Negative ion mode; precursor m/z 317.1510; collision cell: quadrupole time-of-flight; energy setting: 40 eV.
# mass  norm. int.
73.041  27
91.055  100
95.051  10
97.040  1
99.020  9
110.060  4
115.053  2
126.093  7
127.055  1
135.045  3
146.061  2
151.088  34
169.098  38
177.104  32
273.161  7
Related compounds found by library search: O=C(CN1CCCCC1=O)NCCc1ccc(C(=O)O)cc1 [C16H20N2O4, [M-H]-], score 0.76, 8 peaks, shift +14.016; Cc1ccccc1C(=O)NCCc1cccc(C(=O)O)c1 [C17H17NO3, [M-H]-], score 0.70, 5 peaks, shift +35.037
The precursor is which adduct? [M-H]-
Formula: C17H22N2O4
Determine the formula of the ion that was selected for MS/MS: C17H21N2O4-
Report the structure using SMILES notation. O=C(CN1CCCCCC1=O)NCCc1cccc(C(=O)O)c1
Any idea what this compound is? 3-{2-[2-(2-oxoazepan-1-yl)acetamido]ethyl}benzoic acid
